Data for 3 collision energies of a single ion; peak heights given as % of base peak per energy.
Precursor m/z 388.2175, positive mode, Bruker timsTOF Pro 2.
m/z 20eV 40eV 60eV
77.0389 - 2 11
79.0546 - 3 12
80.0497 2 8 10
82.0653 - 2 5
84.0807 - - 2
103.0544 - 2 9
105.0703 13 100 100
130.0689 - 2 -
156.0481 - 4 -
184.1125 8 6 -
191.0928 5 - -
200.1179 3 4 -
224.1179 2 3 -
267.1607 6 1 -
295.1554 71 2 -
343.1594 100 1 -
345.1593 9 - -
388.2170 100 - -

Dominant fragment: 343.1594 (C18H23N4OS+) at low energy, 105.0703 (C8H9+) at high energy.
{"adduct": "[M+H]+", "fragments": "343.1594 C18H23N4OS+, 295.1554 C17H19N4O+, 105.0703 C8H9+, 80.0497 C5H6N+, 79.0546 C6H7+, 77.0389 C6H5+", "formula": "C20H29N5OS", "smiles": "CSC1CN(CC(=O)N=c2cc[nH]n2Cc2cccc(C)c2)CC1N(C)C"}
